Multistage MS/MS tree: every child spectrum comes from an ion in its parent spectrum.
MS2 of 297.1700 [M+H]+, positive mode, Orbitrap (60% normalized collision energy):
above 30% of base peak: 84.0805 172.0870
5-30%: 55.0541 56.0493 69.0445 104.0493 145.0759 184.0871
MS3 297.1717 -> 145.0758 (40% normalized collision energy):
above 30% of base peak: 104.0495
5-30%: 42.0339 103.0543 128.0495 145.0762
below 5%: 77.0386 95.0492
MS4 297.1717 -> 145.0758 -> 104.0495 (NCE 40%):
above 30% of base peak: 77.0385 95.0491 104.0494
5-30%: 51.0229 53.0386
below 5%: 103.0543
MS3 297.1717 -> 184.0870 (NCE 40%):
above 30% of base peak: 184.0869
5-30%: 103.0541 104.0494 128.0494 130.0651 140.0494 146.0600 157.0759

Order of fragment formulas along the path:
C17H21N4O+ -(C8H12N2O)-> C9H9N2+ -(C2H3N)-> C7H6N+
C17H21N4O+ -(C6H11NO)-> C11H10N3+
formula	C17H20N4O
smiles	c1nc(NC2CCN(C(C)=O)CC2)cc(-c2ccccc2)n1
